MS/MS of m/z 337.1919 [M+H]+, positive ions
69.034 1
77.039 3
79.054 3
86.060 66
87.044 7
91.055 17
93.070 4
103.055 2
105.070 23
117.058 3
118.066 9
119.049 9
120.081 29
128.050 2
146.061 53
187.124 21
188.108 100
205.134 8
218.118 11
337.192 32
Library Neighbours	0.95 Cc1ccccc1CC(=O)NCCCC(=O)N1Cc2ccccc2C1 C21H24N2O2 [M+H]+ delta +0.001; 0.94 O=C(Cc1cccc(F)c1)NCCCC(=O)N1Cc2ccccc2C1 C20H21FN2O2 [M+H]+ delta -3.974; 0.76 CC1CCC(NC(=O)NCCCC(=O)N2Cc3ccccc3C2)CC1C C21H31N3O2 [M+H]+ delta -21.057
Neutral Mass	336.1838
Formula	C21H24N2O2
Smiles	O=C(CCc1ccccc1)NCCCC(=O)N1Cc2ccccc2C1
Instrument	Bruker timsTOF Pro 2
Collision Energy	20/40/60 eV combined
Ccs	183.4
